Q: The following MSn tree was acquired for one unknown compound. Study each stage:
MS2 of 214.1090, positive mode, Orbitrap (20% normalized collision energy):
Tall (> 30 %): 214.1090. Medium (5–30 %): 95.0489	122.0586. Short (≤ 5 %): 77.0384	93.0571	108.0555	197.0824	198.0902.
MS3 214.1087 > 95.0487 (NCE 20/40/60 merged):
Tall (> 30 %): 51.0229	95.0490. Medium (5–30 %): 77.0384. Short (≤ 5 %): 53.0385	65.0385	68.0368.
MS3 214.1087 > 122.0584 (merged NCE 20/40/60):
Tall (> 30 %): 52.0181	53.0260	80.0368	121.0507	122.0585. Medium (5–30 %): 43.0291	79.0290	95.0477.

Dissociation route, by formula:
C11H12N5+ -(C6H6N)-> C5H6N4+
adduct: [M+H]+
formula: C11H11N5
smiles: Nc1ccc(N=Nc2ccccc2)c(N)n1
name: phenazopyridine
